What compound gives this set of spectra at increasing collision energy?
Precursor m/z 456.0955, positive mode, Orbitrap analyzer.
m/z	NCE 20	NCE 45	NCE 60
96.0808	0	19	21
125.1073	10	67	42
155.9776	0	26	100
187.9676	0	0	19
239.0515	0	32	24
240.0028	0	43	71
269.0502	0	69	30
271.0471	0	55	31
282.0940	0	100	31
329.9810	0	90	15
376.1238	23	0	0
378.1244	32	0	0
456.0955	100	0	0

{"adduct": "[M+H]+", "fragments": "329.9810 C13H7ClF2NO3S+; 125.1073 C7H13N2+; 96.0808 C6H10N+", "formula": "C20H20ClF2N3O3S", "class": "Benzene and substituted derivatives / Sulfanilides", "smiles": "O=C(c1cc(S(=O)(=O)Nc2ccccc2F)c(F)cc1Cl)N1CCN2CCCC2C1"}
